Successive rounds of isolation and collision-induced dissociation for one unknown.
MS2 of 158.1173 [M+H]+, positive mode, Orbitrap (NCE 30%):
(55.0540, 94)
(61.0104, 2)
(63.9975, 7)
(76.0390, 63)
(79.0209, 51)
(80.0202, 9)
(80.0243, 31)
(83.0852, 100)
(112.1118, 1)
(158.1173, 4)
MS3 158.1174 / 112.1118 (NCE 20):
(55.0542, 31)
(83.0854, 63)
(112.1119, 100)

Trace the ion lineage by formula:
C8H16NO2+, minus CH2O2 gives C7H14N+
Molecular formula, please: C8H15NO2. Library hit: N-cyclohexylglycine. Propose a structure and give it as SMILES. O=C(O)CNC1CCCCC1.
